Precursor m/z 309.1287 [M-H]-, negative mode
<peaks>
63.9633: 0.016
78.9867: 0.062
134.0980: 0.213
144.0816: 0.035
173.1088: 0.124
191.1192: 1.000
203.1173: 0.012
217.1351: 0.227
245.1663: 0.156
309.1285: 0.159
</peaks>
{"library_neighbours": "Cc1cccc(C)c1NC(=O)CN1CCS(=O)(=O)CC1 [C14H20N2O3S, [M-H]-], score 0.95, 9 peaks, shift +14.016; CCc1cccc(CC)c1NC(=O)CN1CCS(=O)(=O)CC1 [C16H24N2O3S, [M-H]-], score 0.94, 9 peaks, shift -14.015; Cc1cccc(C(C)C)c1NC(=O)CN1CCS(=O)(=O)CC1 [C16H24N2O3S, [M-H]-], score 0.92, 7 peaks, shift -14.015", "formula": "C15H22N2O3S", "smiles": "Cc1cc(C)c(NC(=O)CN2CCS(=O)(=O)CC2)c(C)c1", "instrument": "Bruker timsTOF Pro 2", "collision_energy": "stepped 20/40/60 eV", "ccs": "175.2"}
